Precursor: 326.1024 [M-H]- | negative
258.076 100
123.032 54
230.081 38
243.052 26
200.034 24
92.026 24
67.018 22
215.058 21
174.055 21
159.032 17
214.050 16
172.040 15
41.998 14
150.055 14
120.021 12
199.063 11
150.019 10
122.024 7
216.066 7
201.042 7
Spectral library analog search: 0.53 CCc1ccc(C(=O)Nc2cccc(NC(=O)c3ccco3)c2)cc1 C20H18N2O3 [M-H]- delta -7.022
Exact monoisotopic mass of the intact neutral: 327.1107
Formula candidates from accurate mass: C8H19Cl2N9O (+2.2 ppm), C16H19F2NO2S (-2.4 ppm), C10H18F5NO5 (-2.6 ppm), C18H17NO5 (-3.0 ppm); 27 CHNOPSFCl formulas within 5 ppm
Write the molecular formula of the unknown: C18H17NO5
Proposed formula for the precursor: C18H16NO5-
What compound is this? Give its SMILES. COc1ccc(C(=O)NCC(O)(c2ccoc2)c2ccco2)cc1
Instrument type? Orbitrap ID-X, MSn scans merged into one pseudo-MS2
Collision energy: merged NCE 15/20/40/60
